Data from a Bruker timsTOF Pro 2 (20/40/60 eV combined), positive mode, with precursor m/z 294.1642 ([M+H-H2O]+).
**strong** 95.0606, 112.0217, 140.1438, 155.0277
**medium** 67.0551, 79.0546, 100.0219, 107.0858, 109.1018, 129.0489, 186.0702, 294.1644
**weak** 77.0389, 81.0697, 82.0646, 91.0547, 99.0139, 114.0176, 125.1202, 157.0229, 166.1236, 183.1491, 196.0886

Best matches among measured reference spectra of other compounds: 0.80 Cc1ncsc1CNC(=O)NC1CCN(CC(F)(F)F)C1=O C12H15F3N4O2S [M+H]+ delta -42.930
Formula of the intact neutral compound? C15H25N3O2S
Which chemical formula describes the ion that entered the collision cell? C15H24N3OS+
SMILES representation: CN(CC1(O)CCCCCC1)C(=O)NCCc1nccs1
Name: 1-[(1-hydroxycycloheptyl)methyl]-1-methyl-3-[2-(1,3-thiazol-2-yl)ethyl]urea
